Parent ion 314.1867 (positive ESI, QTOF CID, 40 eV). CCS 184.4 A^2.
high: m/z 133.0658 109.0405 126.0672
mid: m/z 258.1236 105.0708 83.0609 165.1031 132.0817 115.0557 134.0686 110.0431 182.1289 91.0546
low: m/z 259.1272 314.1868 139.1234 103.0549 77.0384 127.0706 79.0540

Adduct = [M+H]+
Formula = C18H23N3O2
Groups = amide; alcohol; benzene ring; pyrazole
Smiles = Cc1c(C(=O)NC2c3ccccc3CC2O)cnn1CC(C)C
Name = N-(2-hydroxy-2,3-dihydro-1H-inden-1-yl)-5-methyl-1-(2-methylpropyl)-1H-pyrazole-4-carboxamide
